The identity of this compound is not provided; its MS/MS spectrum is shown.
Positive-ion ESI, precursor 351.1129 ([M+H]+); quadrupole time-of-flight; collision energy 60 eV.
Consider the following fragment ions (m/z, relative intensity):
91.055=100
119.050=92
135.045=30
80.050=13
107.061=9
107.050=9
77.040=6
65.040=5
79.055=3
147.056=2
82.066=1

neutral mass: 350.1049
precursor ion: C15H19N4O4S+
fragments: 119.050 C8H7O+, 91.055 C7H7+, 80.050 C5H6N+
diagnostic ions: 91.055 = benzyl/tropylium, 77.040 = phenyl
formula: C15H18N4O4S
rdbe: 9
groups: methoxy; sulfonamide; benzene ring; pyrrolidine
smiles: COC1CN(S(=O)(=O)c2ccc3c(c2)CCO3)CC1c1c[nH]nn1
